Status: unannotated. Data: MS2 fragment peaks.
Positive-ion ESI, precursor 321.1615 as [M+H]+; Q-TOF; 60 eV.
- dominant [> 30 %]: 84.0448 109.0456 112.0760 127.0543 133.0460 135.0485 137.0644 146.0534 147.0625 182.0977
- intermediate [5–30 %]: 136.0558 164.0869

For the [M+H]+ case the neutral comes to 321.1615 - 1.0073 = 320.1542 Da.
Taking C17H21FN2O3 from the 33 candidates at 10 ppm (+1.9 ppm error, RDBE 8).
Major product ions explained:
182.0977 C10H13FNO+, loss of C7H9NO2
146.0534 C10H7F+, loss of C7H15N2O3
135.0485 C8H6FN+, loss of C9H16NO3
127.0543 C10H7+, loss of C7H15FN2O3
112.0760 C6H10NO+, loss of C11H12FNO2
109.0456 C7H6F+, loss of C10H16N2O3; fluorobenzyl
84.0448 C4H6NO+, loss of C13H16FNO2
Identified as CCN1CC(C(=O)N2CCOC(c3cccc(F)c3)C2)CC1=O (molecular formula C17H21FN2O3).
